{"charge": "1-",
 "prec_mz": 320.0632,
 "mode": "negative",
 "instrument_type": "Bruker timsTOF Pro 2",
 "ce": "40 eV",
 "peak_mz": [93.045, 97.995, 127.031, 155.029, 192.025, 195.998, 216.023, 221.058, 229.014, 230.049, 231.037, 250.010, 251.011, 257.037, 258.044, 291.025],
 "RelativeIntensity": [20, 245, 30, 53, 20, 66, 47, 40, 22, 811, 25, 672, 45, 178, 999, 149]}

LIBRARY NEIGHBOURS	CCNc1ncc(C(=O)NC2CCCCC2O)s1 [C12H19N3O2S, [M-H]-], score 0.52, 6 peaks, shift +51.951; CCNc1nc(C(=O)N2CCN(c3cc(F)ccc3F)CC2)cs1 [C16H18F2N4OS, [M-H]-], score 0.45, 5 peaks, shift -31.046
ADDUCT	[M-H]-
CANDIDATE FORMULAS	C8H15F4N5S2 (-0.1 ppm), C15H16ClN3OS (+0.7 ppm), C12H17ClFN3O2S (-2.9 ppm), C13H15N5OS2 (-4.1 ppm), C8H12F5N5OS (+6.9 ppm); 73 CHNOPSFCl formulas within 10 ppm
FORMULA	C15H16ClN3OS
PRECURSOR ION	C15H15ClN3OS-
GROUPS	amide; benzene ring; thiazole; aryl chloride
SMILES	c12ccc(Cl)cc1CCN(C(=O)c1csc(NCC)n1)C2
NAME	4-(6-chloro-1,2,3,4-tetrahydroisoquinoline-2-carbonyl)-N-ethyl-1,3-thiazol-2-amine
